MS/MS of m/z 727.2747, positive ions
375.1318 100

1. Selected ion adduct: [2M+Na]+
2. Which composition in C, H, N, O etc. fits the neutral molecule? C20H20N2O4
3. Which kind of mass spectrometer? Bruker timsTOF Pro 2
4. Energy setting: stepped 20/40/60 eV
5. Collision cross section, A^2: 257.8
